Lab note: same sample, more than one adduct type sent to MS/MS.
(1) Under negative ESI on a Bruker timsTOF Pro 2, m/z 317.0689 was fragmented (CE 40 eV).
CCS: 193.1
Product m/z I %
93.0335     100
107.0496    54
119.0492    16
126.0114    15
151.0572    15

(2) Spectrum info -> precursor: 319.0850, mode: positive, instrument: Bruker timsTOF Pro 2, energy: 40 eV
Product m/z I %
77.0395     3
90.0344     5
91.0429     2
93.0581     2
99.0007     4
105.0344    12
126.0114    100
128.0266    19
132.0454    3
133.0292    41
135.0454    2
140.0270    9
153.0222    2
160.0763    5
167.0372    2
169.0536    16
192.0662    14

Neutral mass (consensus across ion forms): 318.0762 from 317.0689 as [M-H]-; 318.0777 from 319.0850 as [M+H]+
formula: C16H15ClN2O3
fragments: from the [M-H]- precursor, 126.0114 C6H5ClN-, 119.0492 C8H7O-, 107.0496 C7H7O-, 93.0335 C6H5O-
smiles: O=C(O)c1cccc2c1OCCN(Cc1cncc(Cl)c1)C2
